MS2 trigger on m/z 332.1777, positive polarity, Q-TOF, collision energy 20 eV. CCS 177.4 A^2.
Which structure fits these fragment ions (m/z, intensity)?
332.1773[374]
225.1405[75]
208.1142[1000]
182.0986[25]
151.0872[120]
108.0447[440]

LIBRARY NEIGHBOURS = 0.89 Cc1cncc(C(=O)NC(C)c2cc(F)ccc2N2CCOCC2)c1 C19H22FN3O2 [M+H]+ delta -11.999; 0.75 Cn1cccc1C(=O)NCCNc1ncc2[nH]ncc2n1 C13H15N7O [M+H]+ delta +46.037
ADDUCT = [M+H]+
FORMULA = C18H22FN3O2
PRECURSOR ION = C18H23FN3O2+
FRAGMENTS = 225.1405 C12H18FN2O+; 208.1142 C12H15FNO+; 108.0447 C6H6NO+
GROUPS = amide; aniline nitrogen; benzene ring; morpholine; aryl fluoride
SMILES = Cc1[nH]ccc1C(=O)NC(C)c1cc(F)ccc1N1CCOCC1
